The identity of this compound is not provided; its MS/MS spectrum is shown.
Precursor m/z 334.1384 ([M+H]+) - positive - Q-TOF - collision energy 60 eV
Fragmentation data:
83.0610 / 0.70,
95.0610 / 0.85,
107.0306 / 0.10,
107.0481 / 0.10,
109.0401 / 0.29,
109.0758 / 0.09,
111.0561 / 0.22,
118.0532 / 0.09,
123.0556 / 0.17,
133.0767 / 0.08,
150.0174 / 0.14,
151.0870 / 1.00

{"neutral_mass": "333.1300", "precursor_ion": "C14H19F3N3O3+", "fragments": "151.0870 C8H11N2O+; 109.0401 C5H5N2O+; 83.0610 C4H7N2+", "formula": "C14H18F3N3O3", "rdbe": "6", "groups": "amide; methoxy; pyrazole; trifluoromethyl", "smiles": "FC(F)(F)C1(OC)CN(C(=O)C2CCOC2c2ccnn2C)C1"}
